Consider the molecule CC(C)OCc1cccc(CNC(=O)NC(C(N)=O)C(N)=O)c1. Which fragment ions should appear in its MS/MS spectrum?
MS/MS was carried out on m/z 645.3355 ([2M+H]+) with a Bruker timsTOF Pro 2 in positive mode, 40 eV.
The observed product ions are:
         m/z            I
=========================
     73.0417           52
    105.0720           35
    118.0617          898
    120.0818           33
    146.0599           94
    175.0880          161
    189.0659           31
    192.1137          155
    218.0922          189
    220.1083          141
    246.0875         1000
    263.1139          763
    306.1449          752
CCS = 234.0
